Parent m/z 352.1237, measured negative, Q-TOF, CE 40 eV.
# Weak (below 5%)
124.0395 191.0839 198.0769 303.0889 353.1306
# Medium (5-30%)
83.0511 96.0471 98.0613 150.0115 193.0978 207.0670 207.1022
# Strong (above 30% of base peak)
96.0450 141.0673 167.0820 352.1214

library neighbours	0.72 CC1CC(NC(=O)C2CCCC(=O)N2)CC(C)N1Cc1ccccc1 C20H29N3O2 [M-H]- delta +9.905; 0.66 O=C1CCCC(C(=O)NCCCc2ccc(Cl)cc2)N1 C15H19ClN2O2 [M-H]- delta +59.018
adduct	[M-H]-
candidate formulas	C18H19N5OS (-0.2 ppm), C17H21ClFN3O2 (+1.0 ppm), C13H22F2N3O4P (-1.8 ppm), C20H20ClN3O (+4.2 ppm), C13H17ClFN9 (+8.6 ppm); 67 CHNOPSFCl formulas within 10 ppm
formula	C17H21ClFN3O2
fragments	167.0820 C8H11N2O2-, 141.0673 C6H9N2O2-, 96.0450 C5H6NO-
rdbe	8
groups	amide; lactam; tertiary amine; benzene ring; pyrrolidine; aryl fluoride; aryl chloride
smiles	C1(C(=O)NC2CCN(Cc3ccc(Cl)cc3F)C2)CCCC(=O)N1
